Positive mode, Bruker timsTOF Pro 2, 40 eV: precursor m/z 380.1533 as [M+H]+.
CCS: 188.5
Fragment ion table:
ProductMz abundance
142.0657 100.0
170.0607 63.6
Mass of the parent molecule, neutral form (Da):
379.1451
Formula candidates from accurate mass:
C20H21N5OS (-1.7 ppm), C22H22ClN3O (+2.3 ppm), C13H28Cl2FN3O4 (+5.1 ppm), C11H24ClF2N5O5 (+6.9 ppm); 91 CHNOPSFCl formulas within 10 ppm
Give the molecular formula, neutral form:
C22H22ClN3O
Connectivity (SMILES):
c1(Cl)ccccc1NC1CCN(C(=O)Cc2cccc3cccnc23)CC1
Name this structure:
1-{4-[(2-chlorophenyl)amino]piperidin-1-yl}-2-(quinolin-8-yl)ethan-1-one
